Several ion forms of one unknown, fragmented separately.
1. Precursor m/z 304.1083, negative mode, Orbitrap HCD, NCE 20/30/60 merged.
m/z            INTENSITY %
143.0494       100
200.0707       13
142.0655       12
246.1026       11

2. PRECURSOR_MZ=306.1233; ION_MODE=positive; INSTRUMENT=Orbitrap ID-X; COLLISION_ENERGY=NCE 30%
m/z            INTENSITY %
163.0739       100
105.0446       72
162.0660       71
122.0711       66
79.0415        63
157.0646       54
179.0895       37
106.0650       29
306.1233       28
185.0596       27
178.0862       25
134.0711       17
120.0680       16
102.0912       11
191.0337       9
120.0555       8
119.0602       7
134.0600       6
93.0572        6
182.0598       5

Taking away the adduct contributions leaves 305.1156 from 304.1083 as [M-H]-, 305.1160 from 306.1233 as [M+H]+.
Question: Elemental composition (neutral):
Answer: C18H15N3O2
Question: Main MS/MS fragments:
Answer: from the [M+H]+ precursor, 163.0739 C8H9N3O+, 162.0660 C8H8N3O+, 122.0711 C6H8N3+, 105.0446 C6H5N2+, 79.0415 C5H5N+
Question: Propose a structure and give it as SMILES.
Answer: C(=NNC(=O)COc1cccc2ccccc12)c1cccnc1
